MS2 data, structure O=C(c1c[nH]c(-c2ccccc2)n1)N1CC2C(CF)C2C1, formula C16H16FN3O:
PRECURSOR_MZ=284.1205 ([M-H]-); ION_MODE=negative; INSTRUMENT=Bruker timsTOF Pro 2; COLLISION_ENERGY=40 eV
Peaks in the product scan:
mass: [94.0662,142.0538,143.0614,168.0564,170.0493,238.0988,246.1056,264.1139,284.1203]
intensity: [4,32,100,3,4,7,2,7,10]
annotation: ["C6H8N-","C9H6N2-","C9H7N2-","C10H6N3-","C10H6N2O-","C14H12N3O-",null,"C16H14N3O-","C16H15FN3O-"]
